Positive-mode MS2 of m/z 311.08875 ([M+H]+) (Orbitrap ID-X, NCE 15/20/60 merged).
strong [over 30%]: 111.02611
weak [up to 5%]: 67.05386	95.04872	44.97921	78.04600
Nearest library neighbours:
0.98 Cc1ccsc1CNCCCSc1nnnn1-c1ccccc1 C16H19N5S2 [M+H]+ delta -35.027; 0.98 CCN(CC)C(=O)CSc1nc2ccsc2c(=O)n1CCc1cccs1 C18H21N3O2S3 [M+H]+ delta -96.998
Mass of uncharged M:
310.0810
Candidate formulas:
C14H15F5S (0.0 ppm), C10H15FN2O8 (+0.7 ppm), C14H18N2O2S2 (+1.6 ppm), C13H14N2O7 (+4.4 ppm); 33 CHNOPSFCl formulas within 5 ppm
Molecular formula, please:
C14H18N2O2S2
Q: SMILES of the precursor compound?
Cc1ccsc1CNCCc1ccc(S(N)(=O)=O)cc1
